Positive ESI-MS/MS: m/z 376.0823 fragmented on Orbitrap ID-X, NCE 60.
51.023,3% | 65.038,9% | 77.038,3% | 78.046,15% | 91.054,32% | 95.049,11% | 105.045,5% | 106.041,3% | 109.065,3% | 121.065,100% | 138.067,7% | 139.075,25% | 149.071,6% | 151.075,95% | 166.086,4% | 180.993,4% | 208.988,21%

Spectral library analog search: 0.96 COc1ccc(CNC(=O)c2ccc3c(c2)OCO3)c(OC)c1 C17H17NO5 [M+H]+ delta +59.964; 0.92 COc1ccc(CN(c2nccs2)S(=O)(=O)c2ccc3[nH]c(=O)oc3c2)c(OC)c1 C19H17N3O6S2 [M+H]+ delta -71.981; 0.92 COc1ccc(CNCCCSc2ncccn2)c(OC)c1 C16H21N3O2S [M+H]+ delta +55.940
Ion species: [M+H]+
Exact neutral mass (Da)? 375.0752
Deduce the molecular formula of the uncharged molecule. C16H16F3NO4S
What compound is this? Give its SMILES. COc1ccc(CN[S+]([O-])c2ccc(OC(F)(F)F)cc2)c(OC)c1
